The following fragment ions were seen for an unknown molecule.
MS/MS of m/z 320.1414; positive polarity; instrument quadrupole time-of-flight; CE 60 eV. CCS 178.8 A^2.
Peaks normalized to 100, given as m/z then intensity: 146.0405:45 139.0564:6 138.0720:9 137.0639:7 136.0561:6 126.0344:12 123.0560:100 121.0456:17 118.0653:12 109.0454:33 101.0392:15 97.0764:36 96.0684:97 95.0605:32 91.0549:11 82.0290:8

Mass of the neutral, [M+H]+ basis: 320.1414 - 1.0073 = 319.1341 Da
Mass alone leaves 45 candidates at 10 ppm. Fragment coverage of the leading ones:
C16H18FN3O3 +2.8 ppm, 100%
C16H21N3O2S -4.1 ppm, 87%
C10H19FN7O2P +6.1 ppm, 90%
C9H15F2N9O2 +7.7 ppm, 87%
Scoring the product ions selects C16H18FN3O3 (mass error +2.8 ppm, RDBE 9).
The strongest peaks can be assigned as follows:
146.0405 C9H5FN+, loss of C7H14N2O3
109.0454 C7H6F+, loss of C9H13N3O3; fluorobenzyl
97.0764 C5H9N2+, loss of C11H10FNO3
96.0684 C5H8N2+, loss of C11H11FNO3
95.0605 C5H7N2+, loss of C11H12FNO3
Fragment-to-structure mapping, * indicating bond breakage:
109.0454 *Cc1ccc(F)cc1
97.0764 *c1cnn(C)c1C
96.0684 *c1cnn(C)c1C
95.0605 *c1cnn(C)c1C
Top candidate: methyl 2-[(1,5-dimethyl-1H-pyrazol-4-yl)formamido]-3-(4-fluorophenyl)propanoate, C16H18FN3O3, SMILES COC(=O)C(Cc1ccc(F)cc1)NC(=O)c1cnn(C)c1C
Note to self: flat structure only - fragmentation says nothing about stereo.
